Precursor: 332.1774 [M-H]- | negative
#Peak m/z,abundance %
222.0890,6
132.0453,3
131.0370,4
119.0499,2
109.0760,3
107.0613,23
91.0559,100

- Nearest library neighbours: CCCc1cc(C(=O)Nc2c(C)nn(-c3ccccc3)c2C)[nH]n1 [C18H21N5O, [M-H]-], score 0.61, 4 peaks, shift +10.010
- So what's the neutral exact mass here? 333.1841
- Empirical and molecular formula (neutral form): C21H23N3O
- Loss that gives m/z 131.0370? C13H17N2
- What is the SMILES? N#CC1CCN(C(=O)NC(Cc2ccccc2)c2ccccc2)CC1
- What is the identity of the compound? 4-cyano-N-(1,2-diphenylethyl)piperidine-1-carboxamide
- Which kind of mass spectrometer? Bruker timsTOF Pro 2
- CE: 40 eV
- CCS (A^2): 185.2
